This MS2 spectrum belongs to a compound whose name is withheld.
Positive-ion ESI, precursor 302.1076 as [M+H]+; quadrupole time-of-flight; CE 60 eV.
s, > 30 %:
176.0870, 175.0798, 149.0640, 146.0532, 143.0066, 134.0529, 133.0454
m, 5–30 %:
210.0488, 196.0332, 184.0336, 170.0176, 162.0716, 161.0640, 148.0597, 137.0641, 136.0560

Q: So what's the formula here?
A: C13H17ClFN3O2
Q: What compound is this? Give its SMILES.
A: N(OC)C(=O)NC1CCN(C)C1c1ccc(Cl)c(F)c1
